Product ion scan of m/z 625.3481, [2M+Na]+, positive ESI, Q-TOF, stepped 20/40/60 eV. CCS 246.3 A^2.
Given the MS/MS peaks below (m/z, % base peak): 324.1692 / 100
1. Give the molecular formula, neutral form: C17H23N3O2
2. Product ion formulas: 324.1692 C17H23N3NaO2+
3. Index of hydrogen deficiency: 8
